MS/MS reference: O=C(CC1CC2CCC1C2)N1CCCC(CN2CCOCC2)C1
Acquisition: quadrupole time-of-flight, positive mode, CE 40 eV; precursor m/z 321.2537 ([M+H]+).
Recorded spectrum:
<peaks>
MZ=95.0862|INT=8 <C7H11+>
MZ=98.0968|INT=98 <C6H12N+>
MZ=100.0764|INT=30 <C5H10NO+>
MZ=109.1016|INT=45 <C8H13+>
MZ=137.0962|INT=5 <C9H13O+>
MZ=185.1652|INT=88 <C10H21N2O+>
MZ=234.1856|INT=14 <C15H24NO+>
MZ=321.2541|INT=100 <C19H33N2O2+>
</peaks>
CCS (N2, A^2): 176.8
